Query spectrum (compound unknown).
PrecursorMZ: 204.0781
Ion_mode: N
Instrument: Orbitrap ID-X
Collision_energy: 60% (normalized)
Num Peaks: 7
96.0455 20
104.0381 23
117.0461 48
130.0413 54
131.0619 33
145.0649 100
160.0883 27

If [M-H]- is correct, the neutral compound is 204.0781 + 1.0073 = 205.0854 Da.
Candidates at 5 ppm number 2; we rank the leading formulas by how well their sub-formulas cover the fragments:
C10H11N3O2 +1.2 ppm, 100%
C7H12FN3O3 -4.4 ppm, 6%
C10H11N3O2 was retained as the molecular formula: +1.2 ppm, RDBE 7, best fragment agreement.
Breaking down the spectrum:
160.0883 C9H10N3-, loss of carbon dioxide (CO2)
131.0619 C8H7N2-, loss of C2H3NO2
130.0413 C7H4N3-, loss of C3H6O2
Annotation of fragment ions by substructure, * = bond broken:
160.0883 *c1cc(C)nc2c1c(C)nn2C
Answer: C10H11N3O2, Cc1cc(C(=O)O)c2c(C)nn(C)c2n1
